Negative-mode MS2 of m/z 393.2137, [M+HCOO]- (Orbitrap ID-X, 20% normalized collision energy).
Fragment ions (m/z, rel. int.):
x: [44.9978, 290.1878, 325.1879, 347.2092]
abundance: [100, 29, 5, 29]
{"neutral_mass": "348.2161", "candidate_formulas": "C18H36O2S2 (-0.5 ppm), C13H29ClN8O (+0.6 ppm), C18H28N4O3 (-1.8 ppm), C11H28N10OS (-3.8 ppm); 10 CHNOPSFCl formulas within 5 ppm", "formula": "C18H28N4O3", "precursor_ion": "C19H29N4O5-", "smiles": "CNC(=O)NCC(=O)NCC1CCN(CC(O)c2ccccc2)CC1"}
